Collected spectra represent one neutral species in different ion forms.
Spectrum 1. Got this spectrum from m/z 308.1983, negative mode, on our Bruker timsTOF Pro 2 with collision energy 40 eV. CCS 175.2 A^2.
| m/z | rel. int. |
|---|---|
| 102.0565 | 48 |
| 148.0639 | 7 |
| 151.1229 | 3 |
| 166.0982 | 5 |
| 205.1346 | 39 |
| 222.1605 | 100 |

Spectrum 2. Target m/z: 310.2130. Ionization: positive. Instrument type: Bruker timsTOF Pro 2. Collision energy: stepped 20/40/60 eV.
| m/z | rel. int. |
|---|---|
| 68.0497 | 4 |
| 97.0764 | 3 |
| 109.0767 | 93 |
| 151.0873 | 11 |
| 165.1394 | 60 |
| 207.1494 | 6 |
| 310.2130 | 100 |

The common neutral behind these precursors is 309.2056 from 308.1983 as [M-H]-; 309.2057 from 310.2130 as [M+H]+.
What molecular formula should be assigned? C16H27N3O3. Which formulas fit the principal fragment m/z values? from the [M+H]+ precursor, 207.1494 C12H19N2O+; 165.1394 C10H17N2+; 151.0873 C8H11N2O+; 109.0767 C6H9N2+; 68.0497 C4H6N+. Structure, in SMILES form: Cc1nn(CC(C)C)c(C)c1CCC(=O)NC(C)CC(=O)O.
